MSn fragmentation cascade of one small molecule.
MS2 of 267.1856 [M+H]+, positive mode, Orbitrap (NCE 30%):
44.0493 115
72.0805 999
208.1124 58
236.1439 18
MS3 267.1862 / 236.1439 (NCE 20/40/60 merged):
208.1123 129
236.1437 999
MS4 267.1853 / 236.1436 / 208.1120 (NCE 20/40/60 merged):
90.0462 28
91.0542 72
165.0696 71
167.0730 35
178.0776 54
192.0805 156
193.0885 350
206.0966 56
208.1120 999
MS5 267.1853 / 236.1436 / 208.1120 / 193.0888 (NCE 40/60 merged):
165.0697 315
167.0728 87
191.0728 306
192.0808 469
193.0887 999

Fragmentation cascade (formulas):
C18H23N2+, minus CH5N gives C17H18N+, minus C2H4 gives C15H14N+, minus CH3 gives C14H11N+
Q: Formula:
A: C18H22N2
Q: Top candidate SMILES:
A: CNCCCN1c2ccccc2CCc2ccccc21
Q: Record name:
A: desipramine
